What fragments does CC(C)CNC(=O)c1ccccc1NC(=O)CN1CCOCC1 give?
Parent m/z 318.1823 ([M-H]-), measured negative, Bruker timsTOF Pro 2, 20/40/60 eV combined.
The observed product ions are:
mid-size peaks, 5-30%:
300.1704 [C17H22N3O2-]
big peaks, 30-100%:
92.0511 [C6H6N-], 191.1190 [C11H15N2O-], 318.1825 [C17H24N3O3-]
